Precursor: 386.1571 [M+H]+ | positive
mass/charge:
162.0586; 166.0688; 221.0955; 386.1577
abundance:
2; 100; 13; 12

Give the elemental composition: C17H27N3O3S2
Write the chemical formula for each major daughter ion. 221.0955 C8H17N2O3S+; 166.0688 C9H12NS+
Count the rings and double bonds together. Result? 6
Suggested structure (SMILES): C1C(N(C)CC(=O)N(C)C2CCCc3nc(CC)sc32)CCS1(=O)=O
Instrument: Bruker timsTOF Pro 2
Which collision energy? 20 eV
CCS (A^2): 193.7
